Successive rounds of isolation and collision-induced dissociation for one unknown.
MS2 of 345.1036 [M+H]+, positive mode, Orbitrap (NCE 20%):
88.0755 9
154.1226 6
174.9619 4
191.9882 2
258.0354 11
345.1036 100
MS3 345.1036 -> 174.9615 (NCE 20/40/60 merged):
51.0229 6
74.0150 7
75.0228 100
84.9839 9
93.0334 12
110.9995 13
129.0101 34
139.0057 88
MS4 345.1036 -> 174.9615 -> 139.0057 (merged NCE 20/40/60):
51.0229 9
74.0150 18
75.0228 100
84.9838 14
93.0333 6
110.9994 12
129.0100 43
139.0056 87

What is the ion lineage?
C15H22ClN2O3S+ -(C9H18N2O)-> C6H4ClO2S+
MolecularFormula: C15H21ClN2O3S. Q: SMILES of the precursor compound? C(NS(=O)(=O)c1ccccc1Cl)C1(N2CCOCC2)CCC1.
